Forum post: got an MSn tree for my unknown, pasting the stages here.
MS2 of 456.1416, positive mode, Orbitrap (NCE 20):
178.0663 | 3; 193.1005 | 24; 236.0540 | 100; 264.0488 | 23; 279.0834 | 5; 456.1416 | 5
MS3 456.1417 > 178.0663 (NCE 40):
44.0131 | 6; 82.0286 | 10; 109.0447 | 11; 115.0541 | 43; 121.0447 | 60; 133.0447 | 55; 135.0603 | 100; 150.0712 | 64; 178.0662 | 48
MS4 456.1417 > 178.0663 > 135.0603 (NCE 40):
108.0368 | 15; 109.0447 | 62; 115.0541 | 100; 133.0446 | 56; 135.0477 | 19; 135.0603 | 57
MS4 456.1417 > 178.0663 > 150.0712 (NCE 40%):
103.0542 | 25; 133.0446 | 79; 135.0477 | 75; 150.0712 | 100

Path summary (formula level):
C20H27FN3O4S2+ -(C10H18N2O3S2)-> C10H9FNO+ -(CHNO)-> C9H8F+
C20H27FN3O4S2+ -(C10H18N2O3S2)-> C10H9FNO+ -(CO)-> C9H9FN+
1. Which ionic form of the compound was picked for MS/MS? [M+H]+
2. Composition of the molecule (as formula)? C20H26FN3O4S2
3. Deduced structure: CS(=O)(=O)NCC1CCCCN1C(=O)C1CSC2(c3ccc(F)cc3)CCC(=O)N12
